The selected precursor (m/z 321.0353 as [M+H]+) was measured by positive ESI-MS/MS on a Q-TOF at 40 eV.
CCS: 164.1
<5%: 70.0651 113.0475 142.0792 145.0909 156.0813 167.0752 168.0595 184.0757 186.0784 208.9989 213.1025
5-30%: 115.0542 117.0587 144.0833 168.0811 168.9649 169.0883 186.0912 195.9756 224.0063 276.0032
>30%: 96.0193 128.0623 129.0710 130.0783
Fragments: 130.0783 C10H10+; 129.0710 C10H9+; 128.0623 C10H8+; 115.0542 C9H7+; 96.0193 C3H2N3O+
Diagnostic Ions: 70.0651 = pyrrolinium (proline/pyrrolidine immonium)
Formula: C13H13BrN4O
Rdbe: 9
Smiles: O=C(c1c[nH]nn1)N1CCCC1c1cccc(Br)c1
